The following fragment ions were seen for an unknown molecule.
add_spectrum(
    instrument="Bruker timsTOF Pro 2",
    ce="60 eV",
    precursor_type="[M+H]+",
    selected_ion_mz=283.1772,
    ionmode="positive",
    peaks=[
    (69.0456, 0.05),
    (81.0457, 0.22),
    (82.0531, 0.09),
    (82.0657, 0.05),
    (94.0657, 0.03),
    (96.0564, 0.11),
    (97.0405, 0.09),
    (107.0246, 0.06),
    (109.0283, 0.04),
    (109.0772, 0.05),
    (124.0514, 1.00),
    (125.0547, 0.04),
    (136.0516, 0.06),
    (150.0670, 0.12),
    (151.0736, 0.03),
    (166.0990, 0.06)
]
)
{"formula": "C13H22N4O3", "groups": "alcohol; urea; pyrazole", "smiles": "CC(C)c1nn(C)cc1NC(=O)NC1(CO)CCOC1"}
